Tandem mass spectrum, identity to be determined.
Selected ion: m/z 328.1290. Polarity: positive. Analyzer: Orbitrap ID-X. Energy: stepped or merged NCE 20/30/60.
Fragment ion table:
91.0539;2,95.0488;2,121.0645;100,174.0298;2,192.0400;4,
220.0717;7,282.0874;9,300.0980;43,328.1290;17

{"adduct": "[M+H]+", "fragments": "300.0980 C15H14N3O4+, 282.0874 C15H12N3O3+, 121.0645 C8H9O+", "formula": "C17H17N3O4", "rdbe": "11", "smiles": "CCOC(=O)c1c[nH]c2c(cnn2Cc2ccc(OC)cc2)c1=O"}
